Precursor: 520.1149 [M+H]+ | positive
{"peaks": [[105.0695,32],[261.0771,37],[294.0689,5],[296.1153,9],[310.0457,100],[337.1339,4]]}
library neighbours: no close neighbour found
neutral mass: 519.1093
candidate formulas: C16H30ClF3NO8PS (+1.1 ppm), C16H29Cl2F2NO11 (-1.8 ppm), C15H20ClF5N9O2P (-1.9 ppm), C15H20F3N5O12 (+3.0 ppm), C29H26ClNO2S2 (-3.3 ppm); 258 CHNOPSFCl formulas within 5 ppm
formula: C29H26ClNO2S2
precursor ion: C29H27ClNO2S2+
instrument: Orbitrap ID-X
collision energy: NCE 60%
